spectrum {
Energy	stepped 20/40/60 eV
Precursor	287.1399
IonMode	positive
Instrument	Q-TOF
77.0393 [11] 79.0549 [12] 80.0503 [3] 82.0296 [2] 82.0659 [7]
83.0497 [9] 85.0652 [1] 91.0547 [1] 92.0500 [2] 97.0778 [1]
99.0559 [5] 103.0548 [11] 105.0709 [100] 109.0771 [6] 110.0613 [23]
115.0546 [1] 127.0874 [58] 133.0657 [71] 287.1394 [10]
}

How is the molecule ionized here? [M+H]+. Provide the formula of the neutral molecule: C16H18N2O3. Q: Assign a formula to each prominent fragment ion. 133.0657 C9H9O+, 127.0874 C6H11N2O+, 109.0771 C6H9N2+, 105.0709 C8H9+, 103.0548 C8H7+, 83.0497 C5H7O+, 79.0549 C6H7+, 77.0393 C6H5+. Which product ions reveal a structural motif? 77.0393 = phenyl. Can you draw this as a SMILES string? C1(c2nc(C3CCOCC3)no2)Cc2cccc(C)c2O1.
